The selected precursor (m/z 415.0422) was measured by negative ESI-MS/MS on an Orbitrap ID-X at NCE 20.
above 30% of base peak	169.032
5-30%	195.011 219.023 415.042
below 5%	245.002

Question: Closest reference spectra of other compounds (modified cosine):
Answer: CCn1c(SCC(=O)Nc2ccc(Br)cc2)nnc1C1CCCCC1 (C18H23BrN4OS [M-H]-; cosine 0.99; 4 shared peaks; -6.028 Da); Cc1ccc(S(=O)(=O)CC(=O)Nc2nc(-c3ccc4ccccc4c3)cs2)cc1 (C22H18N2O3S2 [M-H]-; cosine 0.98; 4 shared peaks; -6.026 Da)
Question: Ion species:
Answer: [M-H]-
Question: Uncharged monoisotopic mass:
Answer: 416.0501
Question: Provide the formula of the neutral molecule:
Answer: C19H16N2O5S2
Question: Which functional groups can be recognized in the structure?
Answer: amide, sulfone, benzene ring, thiazole
Question: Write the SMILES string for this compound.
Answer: Cc1ccc(S(=O)(=O)CC(=O)Nc2nc(-c3ccc4c(c3)OCO4)cs2)cc1
